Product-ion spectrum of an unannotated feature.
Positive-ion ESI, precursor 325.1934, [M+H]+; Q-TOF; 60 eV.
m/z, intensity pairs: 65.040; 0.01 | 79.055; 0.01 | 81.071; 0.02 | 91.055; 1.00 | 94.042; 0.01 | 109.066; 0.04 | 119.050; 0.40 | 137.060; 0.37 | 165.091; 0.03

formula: C17H25FN2O3
smiles: c1c(C(C)NC(=O)C2(F)CCNC2)ccc(OCC)c1OCC
name: N-[1-(3,4-diethoxyphenyl)ethyl]-3-fluoropyrrolidine-3-carboxamide
